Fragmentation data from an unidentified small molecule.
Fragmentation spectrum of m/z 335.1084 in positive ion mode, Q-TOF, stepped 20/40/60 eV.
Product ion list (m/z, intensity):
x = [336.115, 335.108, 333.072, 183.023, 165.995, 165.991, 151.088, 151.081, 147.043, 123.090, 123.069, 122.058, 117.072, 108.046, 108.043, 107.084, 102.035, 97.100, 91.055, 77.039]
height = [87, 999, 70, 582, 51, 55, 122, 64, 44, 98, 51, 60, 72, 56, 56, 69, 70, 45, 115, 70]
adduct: [M+H]+
formula: C16H18N2O4S
smiles: N#Cc1ccccc1S(=O)(=O)N1C(C(=O)O)CC2CCCCC21
